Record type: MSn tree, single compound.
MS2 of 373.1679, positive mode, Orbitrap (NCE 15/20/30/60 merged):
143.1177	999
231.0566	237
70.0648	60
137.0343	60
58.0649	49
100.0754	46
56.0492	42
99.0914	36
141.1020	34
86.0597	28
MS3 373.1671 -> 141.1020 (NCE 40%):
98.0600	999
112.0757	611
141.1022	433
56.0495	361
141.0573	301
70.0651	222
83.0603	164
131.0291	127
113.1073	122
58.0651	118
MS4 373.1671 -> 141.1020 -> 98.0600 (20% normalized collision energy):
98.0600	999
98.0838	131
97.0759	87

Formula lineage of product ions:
C19H22FN4O3+ -(C12H9FN2O2)-> C7H13N2O+ -(C2H5N)-> C5H8NO+
ADDUCT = [M+H]+
FORMULA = C19H21FN4O3
SMILES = O=C(Nc1ccc(Oc2ccc(F)cc2)nc1)N1CCN2CCOCC2C1
